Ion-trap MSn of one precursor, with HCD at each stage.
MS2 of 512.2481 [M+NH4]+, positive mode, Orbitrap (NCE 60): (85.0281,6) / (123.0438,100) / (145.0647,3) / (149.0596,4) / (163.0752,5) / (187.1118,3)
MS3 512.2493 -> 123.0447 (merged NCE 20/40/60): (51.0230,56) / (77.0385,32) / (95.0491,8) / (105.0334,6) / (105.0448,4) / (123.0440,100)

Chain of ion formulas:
C25H38NO10+ -(C18H31NO8)-> C7H7O2+
{"formula": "C25H34O10", "np_class": "Shikimates and Phenylpropanoids; Diarylheptanoids", "smiles": "OCC1OC(OC(CCCCc2ccc(O)c(O)c2)CCc2ccc(O)c(O)c2)C(O)C(O)C1O", "name": "Rubranoside A"}
